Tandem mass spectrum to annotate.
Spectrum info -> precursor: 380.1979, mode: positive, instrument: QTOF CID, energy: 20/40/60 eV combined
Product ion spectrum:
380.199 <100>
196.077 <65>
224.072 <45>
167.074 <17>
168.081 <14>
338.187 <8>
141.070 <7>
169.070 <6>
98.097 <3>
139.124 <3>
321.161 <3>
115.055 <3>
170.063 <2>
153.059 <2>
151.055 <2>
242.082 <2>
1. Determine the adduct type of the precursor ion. [M+H]+
2. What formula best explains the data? C22H25N3O3
3. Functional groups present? amide, benzene ring, pyridine, piperidine
4. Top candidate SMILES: c1cc2c(cc1-c1cncc(C(=O)N3CCCC(CNC(C)=O)C3)c1)CCO2
5. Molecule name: N-({1-[5-(2,3-dihydro-1-benzofuran-5-yl)pyridine-3-carbonyl]piperidin-3-yl}methyl)acetamide
